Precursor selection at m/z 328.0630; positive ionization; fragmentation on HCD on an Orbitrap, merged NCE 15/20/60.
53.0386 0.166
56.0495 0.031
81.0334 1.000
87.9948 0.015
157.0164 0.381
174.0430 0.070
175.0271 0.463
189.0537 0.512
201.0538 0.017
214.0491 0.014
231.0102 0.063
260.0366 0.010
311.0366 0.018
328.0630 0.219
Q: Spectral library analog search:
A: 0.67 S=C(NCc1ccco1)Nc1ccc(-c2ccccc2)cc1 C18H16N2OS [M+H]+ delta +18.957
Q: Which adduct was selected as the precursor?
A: [M+H]+
Q: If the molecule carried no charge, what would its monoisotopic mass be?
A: 327.0557
Q: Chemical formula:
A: C12H14ClN5O2S
Q: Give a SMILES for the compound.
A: Cc1c(Cl)c(C(=O)NNC(=S)NCc2ccco2)nn1C
